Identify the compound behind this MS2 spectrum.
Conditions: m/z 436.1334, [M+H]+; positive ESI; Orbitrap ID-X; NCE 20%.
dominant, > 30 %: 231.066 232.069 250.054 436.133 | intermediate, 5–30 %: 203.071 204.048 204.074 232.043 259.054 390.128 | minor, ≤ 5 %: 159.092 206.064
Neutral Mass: 435.1253
Precursor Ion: C23H22N3O4S+
Fragments: 390.128 C22H20N3O2S+, 232.043 C12H10NO2S+, 206.064 C11H12NOS+, 204.048 C11H10NOS+, 159.092 C10H11N2+
Neutral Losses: CH2O2 (formic acid (or H2O + CO)) to 390.128
Diagnostic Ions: 159.092 = tryptophan immonium
Formula: C23H21N3O4S
Rdbe: 15
Class: Carboxylic acids and derivatives
Groups: carboxylic acid, amide, methoxy, benzene ring, indole, thiazole
Smiles: COc1ccccc1-c1nc(CC(=O)NC(Cc2c[nH]c3ccccc23)C(=O)O)cs1
